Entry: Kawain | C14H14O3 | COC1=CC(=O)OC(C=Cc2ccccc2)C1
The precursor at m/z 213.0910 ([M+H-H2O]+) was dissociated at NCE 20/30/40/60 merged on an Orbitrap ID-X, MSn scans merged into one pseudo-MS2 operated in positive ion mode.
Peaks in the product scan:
strong (>30%): 152.062 [C12H8+] 153.070 [C12H9+] 181.065 [C13H9O+] 213.090 [C14H13O2+]
medium (5-30%): 55.018 [C3H3O+] 115.054 [C9H7+] 126.046 [C10H6+] 128.062 [C10H8+] 141.070 [C11H9+] 145.065 [C10H9O+] 151.054 [C12H7+] 169.065 [C12H9O+] 170.072 [C12H10O+] 171.080 [C12H11O+] 182.072 [C13H10O+] 185.096 [C13H13O+]
weak (<5%): 95.049 [C6H7O+] 127.054 [C10H7+] 163.054 [C13H7+] 198.067 [C13H10O2+]
